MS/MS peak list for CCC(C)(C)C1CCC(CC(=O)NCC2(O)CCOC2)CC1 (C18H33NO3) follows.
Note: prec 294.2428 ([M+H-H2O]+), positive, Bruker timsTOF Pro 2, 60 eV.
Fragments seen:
small: [65.041 / 79.055]
medium: [67.054 / 71.088 / 77.040 / 93.070 / 95.085 / 109.101]
large: [82.065 / 83.050]
